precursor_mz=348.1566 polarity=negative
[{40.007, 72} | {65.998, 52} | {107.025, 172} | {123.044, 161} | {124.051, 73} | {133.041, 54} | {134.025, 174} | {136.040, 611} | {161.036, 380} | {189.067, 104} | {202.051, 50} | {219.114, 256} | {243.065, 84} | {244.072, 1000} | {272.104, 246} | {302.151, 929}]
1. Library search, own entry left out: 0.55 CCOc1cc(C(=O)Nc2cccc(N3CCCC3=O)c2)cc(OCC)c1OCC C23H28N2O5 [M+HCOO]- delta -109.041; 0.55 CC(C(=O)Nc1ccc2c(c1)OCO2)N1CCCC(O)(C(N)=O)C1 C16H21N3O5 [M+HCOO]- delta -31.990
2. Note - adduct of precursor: [M+HCOO]-
3. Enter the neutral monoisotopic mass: 303.1583
4. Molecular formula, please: C16H21N3O3
5. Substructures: benzene ring, pyrimidine
6. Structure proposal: O(CC)c1ccc(CNc2nc(=O)cc(C)[nH]2)cc1OCC
7. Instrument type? Orbitrap ID-X, MSn scans merged into one pseudo-MS2
8. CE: NCE 15/20/40/60 merged
